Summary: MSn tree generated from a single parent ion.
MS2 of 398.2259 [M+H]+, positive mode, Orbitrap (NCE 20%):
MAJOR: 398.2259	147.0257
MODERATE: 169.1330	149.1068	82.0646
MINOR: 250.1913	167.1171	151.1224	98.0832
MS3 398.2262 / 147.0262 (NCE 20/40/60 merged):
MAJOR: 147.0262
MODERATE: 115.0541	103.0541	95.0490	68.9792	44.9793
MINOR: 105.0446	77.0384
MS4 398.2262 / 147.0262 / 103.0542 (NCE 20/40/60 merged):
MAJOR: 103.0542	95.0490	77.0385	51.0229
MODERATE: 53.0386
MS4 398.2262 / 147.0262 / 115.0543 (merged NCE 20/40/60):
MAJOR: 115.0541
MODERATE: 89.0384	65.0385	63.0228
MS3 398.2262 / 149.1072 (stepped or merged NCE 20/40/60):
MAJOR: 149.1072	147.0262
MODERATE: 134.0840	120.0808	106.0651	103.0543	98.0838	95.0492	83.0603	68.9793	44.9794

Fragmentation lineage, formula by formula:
C23H32N3OS+, minus C14H25N3O gives C9H7S+, minus CS gives C8H7+
C23H32N3OS+, minus C14H25N3O gives C9H7S+, minus S gives C9H7+
C23H32N3OS+, minus C14H19NOS gives C9H13N2+
- Formula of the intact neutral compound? C23H31N3OS
- Structure, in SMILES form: CN1CCN(CC#CCOC2CCN(Cc3csc4ccccc34)CC2)CC1
